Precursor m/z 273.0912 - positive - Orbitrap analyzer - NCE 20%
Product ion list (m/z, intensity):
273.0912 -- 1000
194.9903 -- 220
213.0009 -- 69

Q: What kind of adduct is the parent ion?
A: [M+H]+
Q: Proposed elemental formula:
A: C19H12O2
